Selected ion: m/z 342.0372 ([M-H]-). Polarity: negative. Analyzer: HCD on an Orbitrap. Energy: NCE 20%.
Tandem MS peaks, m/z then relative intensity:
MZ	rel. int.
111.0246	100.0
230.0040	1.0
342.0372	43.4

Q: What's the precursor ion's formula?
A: C15H14ClFNO3S-
Q: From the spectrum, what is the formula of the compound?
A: C15H15ClFNO3S
Q: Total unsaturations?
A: 8
Q: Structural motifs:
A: aniline nitrogen; sulfonamide; benzene ring; aryl fluoride; aryl chloride
Q: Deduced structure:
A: c1(NS(=O)(=O)CCOc2ccc(F)cc2)cc(Cl)ccc1C
